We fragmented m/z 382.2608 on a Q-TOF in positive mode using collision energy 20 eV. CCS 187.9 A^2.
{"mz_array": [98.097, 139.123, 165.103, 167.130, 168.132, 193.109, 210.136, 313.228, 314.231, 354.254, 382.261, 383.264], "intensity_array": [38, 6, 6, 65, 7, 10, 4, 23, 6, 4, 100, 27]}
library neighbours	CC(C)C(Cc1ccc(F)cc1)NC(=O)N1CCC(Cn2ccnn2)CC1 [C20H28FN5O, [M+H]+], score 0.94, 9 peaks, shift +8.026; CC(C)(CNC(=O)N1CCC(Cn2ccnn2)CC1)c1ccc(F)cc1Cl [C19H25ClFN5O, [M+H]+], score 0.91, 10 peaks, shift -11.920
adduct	[M+H]+
formula	C22H31N5O
smiles	C(=O)(NCC1(Cc2ccccc2)CCCC1)N1CCC(Cn2ccnn2)CC1
name	N-[(1-benzylcyclopentyl)methyl]-4-[(1H-1,2,3-triazol-1-yl)methyl]piperidine-1-carboxamide
